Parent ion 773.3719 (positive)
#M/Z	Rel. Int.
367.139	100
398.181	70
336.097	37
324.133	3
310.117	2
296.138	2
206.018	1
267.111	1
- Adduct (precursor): [2M+Na]+
- Assigned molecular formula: C18H25N5O4
- Write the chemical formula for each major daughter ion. 324.133 C16H19N3NaO3+
- Present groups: amide; imide; tertiary amine; urea; benzene ring
- What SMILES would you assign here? CNC(=O)NC(=O)CN(CC(=O)NC(=O)NC)CC1(c2ccccc2)CC1
- Which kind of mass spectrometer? Bruker timsTOF Pro 2
- CE: 40 eV
- Collision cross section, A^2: 265.2
